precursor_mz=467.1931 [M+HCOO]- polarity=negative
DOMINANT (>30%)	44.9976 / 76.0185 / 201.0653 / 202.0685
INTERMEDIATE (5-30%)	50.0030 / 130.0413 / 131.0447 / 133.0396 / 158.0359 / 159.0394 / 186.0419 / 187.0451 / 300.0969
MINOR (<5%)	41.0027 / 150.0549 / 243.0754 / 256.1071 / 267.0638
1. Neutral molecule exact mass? 422.1954
2. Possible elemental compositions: C23H26N4O4 (-1.2 ppm), C17H35N4O2PS2 (+2.3 ppm), C16H26N10O2S (-2.8 ppm), C12H28F2N6O8 (+2.9 ppm); 63 CHNOPSFCl formulas within 5 ppm
3. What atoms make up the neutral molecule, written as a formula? C23H26N4O4
4. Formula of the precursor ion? C24H27N4O6-
5. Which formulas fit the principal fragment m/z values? 158.0359 C8H4N3O-, 130.0413 C7H4N3-, 50.0030 C3N-
6. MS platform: Orbitrap ID-X
7. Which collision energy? 60% (normalized)
